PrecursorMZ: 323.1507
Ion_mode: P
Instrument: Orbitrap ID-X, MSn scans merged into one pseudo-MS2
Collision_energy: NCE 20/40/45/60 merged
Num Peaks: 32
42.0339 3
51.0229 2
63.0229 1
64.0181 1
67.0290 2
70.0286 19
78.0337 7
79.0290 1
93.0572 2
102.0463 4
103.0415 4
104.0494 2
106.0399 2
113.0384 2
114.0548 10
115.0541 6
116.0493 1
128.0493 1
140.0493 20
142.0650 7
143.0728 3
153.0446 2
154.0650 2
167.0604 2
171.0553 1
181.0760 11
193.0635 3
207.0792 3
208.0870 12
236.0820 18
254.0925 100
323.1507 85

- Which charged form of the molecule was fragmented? [M+H]+
- what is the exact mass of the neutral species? 322.1430
- Formula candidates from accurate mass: C15H27FO2S2 (-0.7 ppm), C18H18N4O2 (+1.4 ppm), C13H21F3N4S (-1.5 ppm), C14H23FO7 (+2.0 ppm); 20 CHNOPSFCl formulas within 5 ppm
- Proposed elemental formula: C18H18N4O2
- Detected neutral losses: C4H9NO (morpholine) to 236.0820
- 2D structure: Cc1cc(-c2ccccc2)nc2cc(C(=O)N3CCOCC3)nn12
- What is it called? 7-methyl-2-(4-morpholinylcarbonyl)-5-phenylpyrazolo[1,5-a]pyrimidine
